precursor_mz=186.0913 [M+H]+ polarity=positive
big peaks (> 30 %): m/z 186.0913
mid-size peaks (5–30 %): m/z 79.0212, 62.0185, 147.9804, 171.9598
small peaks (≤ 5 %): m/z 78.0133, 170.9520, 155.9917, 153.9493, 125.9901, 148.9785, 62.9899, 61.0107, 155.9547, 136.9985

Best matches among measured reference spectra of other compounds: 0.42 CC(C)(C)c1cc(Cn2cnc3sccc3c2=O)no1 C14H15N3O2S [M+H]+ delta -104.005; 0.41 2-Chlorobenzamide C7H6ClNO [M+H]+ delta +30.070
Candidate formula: C12H11NO
Instrument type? Orbitrap ID-X
CE: NCE 20
